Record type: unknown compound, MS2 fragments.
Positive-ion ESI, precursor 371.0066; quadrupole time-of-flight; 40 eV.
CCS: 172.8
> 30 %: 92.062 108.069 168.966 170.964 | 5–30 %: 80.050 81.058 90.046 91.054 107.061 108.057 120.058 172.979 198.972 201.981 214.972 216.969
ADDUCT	[M+H]+
FORMULA	C14H15BrN2O3S
SMILES	COc1cc(C)c(Br)cc1S(=O)(=O)Nc1cccc(C)n1
